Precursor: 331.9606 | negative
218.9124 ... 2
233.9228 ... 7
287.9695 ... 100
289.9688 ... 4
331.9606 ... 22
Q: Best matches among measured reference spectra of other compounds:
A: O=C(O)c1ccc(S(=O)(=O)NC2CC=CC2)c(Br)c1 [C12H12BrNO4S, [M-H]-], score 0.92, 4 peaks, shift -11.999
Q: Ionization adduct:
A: [M-H]-
Q: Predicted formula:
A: C11H12BrNO4S
Q: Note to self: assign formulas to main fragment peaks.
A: 287.9695 C10H11BrNO2S-; 233.9228 C6H5BrNO2S-
Q: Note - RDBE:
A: 6
Q: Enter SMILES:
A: O=C(O)C1CCN(S(=O)(=O)c2ccc(Br)cc2)C1
Q: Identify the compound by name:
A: 1-(4-bromobenzenesulfonyl)pyrrolidine-3-carboxylic acid
Q: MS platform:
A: Bruker timsTOF Pro 2
Q: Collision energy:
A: 20 eV
Q: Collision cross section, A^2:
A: 162.7
